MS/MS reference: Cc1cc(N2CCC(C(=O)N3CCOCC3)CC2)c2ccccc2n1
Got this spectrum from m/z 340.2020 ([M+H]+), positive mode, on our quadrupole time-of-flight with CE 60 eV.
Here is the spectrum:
{"peaks": [[70.0293,12],[114.0554,13],[143.0734,20],[144.0802,17],[157.0890,23],[159.0916,7],[170.0869,18],[171.0920,100],[182.1182,22],[183.0919,24],[185.1078,17],[197.1079,8],[225.1389,32],[253.1344,6]]}
Collision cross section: 186.9
